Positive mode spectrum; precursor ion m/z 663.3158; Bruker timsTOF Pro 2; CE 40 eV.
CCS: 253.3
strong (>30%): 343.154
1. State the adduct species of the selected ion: [2M+Na]+
2. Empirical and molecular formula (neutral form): C19H20N4O
3. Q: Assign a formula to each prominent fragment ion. 343.154 C19H20N4NaO+
4. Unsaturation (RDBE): 12
